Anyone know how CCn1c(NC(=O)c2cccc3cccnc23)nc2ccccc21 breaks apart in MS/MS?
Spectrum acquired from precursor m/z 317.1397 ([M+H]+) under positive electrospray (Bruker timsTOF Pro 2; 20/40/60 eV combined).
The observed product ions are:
317.1408; 100 C19H17N4O+ | 156.0453; 93 C10H6NO+ | 128.0505; 60 C9H6N+ | 101.0393; 7
Collision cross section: 170.9
